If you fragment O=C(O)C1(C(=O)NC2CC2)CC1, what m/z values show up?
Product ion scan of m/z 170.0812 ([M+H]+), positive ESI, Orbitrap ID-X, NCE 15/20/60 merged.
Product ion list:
**large (above 30% of base peak)** 58.0650 [C3H8N+] 113.0233 [C5H5O3+] 152.0708 [C8H10NO2+]
**medium (5-30%)** 41.0384 [C3H5+] 53.0020 [C3HO+] 95.0126 [C5H3O2+] 170.0815 [C8H12NO3+]
